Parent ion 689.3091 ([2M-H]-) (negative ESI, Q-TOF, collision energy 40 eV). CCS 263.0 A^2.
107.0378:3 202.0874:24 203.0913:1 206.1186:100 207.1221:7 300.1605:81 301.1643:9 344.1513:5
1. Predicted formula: C19H23NO5
2. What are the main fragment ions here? 300.1605 C18H22NO3-, 206.1186 C12H16NO2-, 202.0874 C12H12NO2-
3. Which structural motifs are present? carboxylic acid, amide, alcohol, benzene ring
4. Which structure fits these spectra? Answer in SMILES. O=C(O)C1(C(=O)Nc2ccc(OC3CCCCC3O)cc2)CC=CC1
5. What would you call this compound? 1-[(4-{[(1R,2R)-2-hydroxycyclohexyl]oxy}phenyl)carbamoyl]cyclopent-3-ene-1-carboxylic acid
